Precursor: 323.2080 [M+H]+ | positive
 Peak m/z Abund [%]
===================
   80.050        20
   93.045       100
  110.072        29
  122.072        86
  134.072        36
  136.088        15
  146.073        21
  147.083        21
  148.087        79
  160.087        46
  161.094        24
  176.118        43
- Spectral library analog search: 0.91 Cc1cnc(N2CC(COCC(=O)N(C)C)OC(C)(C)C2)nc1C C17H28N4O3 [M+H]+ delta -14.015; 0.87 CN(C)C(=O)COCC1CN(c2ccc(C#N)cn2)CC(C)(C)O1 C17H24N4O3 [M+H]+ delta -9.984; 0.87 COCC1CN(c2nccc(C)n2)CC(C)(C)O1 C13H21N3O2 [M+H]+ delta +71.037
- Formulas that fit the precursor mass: C16H26N4O3 (+0.7 ppm), C9H26N10OS (-1.4 ppm), C11H27ClN8O (+3.4 ppm), C15H30O7 (+4.9 ppm); 18 CHNOPSFCl formulas within 10 ppm
- Formula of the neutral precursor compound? C16H26N4O3
- Please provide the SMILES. Cc1ccnc(N2CC(COCC(=O)N(C)C)OC(C)(C)C2)n1
- Instrument: Bruker timsTOF Pro 2
- CE: 60 eV
- Collision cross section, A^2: 174.8
